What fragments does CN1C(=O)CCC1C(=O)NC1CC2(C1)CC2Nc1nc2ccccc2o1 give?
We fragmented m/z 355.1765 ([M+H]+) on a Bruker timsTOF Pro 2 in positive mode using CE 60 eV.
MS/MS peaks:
| m/z | rel. int. | ion |
|---|---|---|
| 198.0790 | 2 | C12H10N2O+ |
| 197.0714 | 3 | C12H9N2O+ |
| 187.0870 | 2 | C11H11N2O+ |
| 171.0560 | 6 | C10H7N2O+ |
| 147.0561 | 20 | C8H7N2O+ |
| 135.0561 | 38 | C7H7N2O+ |
| 134.0480 | 3 | C7H6N2O+ |
| 120.0444 | 4 | C7H6NO+ |
| 119.0369 | 2 |  |
| 98.0604 | 100 | C5H8NO+ |
| 94.0648 | 3 | C6H8N+ |
| 93.0337 | 8 | C6H5O+ |
| 92.0498 | 3 | C6H6N+ |
| 80.0495 | 3 | C5H6N+ |
| 79.0546 | 8 | C6H7+ |
| 77.0388 | 23 | C6H5+ |
| 70.0654 | 15 | C4H8N+ |
| 68.0496 | 2 | C4H6N+ |
| 65.0391 | 3 | C5H5+ |
CCS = 180.1
